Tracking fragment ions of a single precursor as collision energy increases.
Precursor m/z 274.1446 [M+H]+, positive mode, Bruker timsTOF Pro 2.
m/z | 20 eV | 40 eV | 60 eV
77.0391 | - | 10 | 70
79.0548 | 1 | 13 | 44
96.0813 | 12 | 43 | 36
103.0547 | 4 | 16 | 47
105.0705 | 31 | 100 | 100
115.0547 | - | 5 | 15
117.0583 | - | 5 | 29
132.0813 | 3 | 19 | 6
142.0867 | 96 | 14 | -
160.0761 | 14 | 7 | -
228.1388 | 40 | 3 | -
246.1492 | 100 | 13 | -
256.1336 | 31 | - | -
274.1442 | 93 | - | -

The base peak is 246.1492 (C15H20NO2+) when the collision energy is low and 105.0705 (C8H9+) when it is high.
{"fragments": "256.1336 C16H18NO2+, 246.1492 C15H20NO2+, 228.1388 C15H18NO+, 160.0761 C10H10NO+, 142.0867 C7H12NO2+, 132.0813 C9H10N+, 117.0583 C8H7N+, 115.0547 C9H7+", "formula": "C16H19NO3", "smiles": "CC1CC(C(=O)O)CCN1C(=O)C1Cc2ccccc21"}
